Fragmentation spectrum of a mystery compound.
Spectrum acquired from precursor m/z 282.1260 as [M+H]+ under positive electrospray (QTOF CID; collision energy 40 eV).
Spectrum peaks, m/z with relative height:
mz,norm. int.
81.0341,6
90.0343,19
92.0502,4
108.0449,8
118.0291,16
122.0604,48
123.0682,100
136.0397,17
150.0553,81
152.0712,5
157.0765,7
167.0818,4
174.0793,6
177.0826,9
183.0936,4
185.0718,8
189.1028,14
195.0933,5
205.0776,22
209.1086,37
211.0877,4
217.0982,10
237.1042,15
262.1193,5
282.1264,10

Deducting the [M+H]+ adduct from the precursor gives 282.1260 - 1.0073 = 281.1187 Da.
Formula: C13H16FN3O3, +4.1 ppm, RDBE 7 (one of 22 candidates at 10 ppm).
Assigned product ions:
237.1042 C12H14FN2O2+, loss of formamide (or NH3 + CO) (CH3NO)
209.1086 C11H14FN2O+, loss of C2H3NO2
205.0776 C11H10FN2O+, loss of C2H7NO2
150.0553 C8H8NO2+, loss of C5H9FN2O
136.0397 C7H6NO2+, loss of C6H11FN2O
123.0682 C7H9NO+, loss of C6H8FN2O2
122.0604 C7H8NO+, loss of C6H9FN2O2
118.0291 C7H4NO+, loss of C6H13FN2O2
90.0343 C6H4N+, loss of C7H13FN2O3
Fragments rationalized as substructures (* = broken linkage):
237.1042 *C1CC(F)CN1C(=O)c1cc(C)nc(OC)c1
209.1086 *c1cc(C(=O)N2CC(F)CC2*)cc(C)n1
205.0776 *c1cc(C(=O)N2CC(F)CC2*)cc(C)n1
150.0553 *C(=O)c1cc(C)nc(OC)c1
Candidate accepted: N1(C(=O)c2cc(C)nc(OC)c2)CC(F)CC1C(N)=O, C13H16FN3O3.
